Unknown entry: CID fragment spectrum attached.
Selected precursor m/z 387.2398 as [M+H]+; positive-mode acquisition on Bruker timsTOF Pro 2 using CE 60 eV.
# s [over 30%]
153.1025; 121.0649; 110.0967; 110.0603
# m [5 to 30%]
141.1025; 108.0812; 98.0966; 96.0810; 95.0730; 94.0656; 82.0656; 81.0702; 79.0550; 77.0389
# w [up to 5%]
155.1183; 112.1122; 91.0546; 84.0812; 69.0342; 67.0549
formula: C21H30N4O3
smiles: Cc1nc(CN2CCC(CNC(=O)NCc3cccc(CO)c3)CC2)oc1C
